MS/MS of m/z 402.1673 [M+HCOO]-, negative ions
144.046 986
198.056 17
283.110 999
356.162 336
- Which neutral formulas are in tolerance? C19H23N3O4 (+0.7 ppm), C13H29Cl2N5O2 (-2.1 ppm), C11H27N5O6S (+2.5 ppm), C15H29ClFNO5 (-7.6 ppm), C22H25ClFN (+8.8 ppm); 54 CHNOPSFCl formulas within 10 ppm
- Molecular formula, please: C19H23N3O4
- Formula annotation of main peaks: 356.162 C19H22N3O4-, 283.110 C16H15N2O3-, 144.046 C9H6NO-
- Structure, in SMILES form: CNC(=O)CC1(O)CCCN(C(=O)Cn2ccc3ccccc3c2=O)C1
- Instrument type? Bruker timsTOF Pro 2
- Collision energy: stepped 20/40/60 eV
- Collision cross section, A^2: 197.6
